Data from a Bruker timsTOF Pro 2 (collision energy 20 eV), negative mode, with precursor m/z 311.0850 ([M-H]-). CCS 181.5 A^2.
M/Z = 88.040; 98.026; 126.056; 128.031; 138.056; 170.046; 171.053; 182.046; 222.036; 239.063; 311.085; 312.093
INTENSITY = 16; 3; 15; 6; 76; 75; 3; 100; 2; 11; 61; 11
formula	C14H14F2N2O4
smiles	CC(NC(=O)C1CC(=O)N(c2ccc(F)cc2F)C1)C(=O)O
